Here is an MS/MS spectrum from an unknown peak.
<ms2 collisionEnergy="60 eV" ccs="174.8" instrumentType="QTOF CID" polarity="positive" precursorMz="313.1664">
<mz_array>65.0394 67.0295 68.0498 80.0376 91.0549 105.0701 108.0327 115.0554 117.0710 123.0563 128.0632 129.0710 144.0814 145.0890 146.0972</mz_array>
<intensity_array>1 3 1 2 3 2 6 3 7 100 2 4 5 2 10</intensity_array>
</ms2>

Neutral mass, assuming [M+H]+: 313.1664 - 1.0073 = 312.1591 Da.
Formula: C17H20N4O2, +1.6 ppm, RDBE 10 (one of 30 candidates at 10 ppm).
Main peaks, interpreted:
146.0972 C10H12N+, loss of C7H9N3O2
144.0814 C10H10N+, loss of C7H11N3O2
129.0710 C10H9+, loss of C7H12N4O2
123.0563 C6H7N2O+, loss of C11H14N2O
117.0710 C9H9+, loss of C8H12N4O2
108.0327 C5H4N2O+, loss of C12H17N2O
67.0295 C3H3N2+, loss of C14H18N2O2
Here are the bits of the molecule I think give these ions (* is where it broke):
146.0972 *N1CCC(*)(c2ccccc2)C1
144.0814 *N1CCC(*)(c2ccccc2)C1
123.0563 *C(=O)c1cc(CC)n[nH]1
108.0327 *Cc1cc(C(*)=O)[nH]n1
Everything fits CCc1cc(C(=O)N2CCC(C(N)=O)(c3ccccc3)C2)[nH]n1, a C17H20N4O2 molecule.
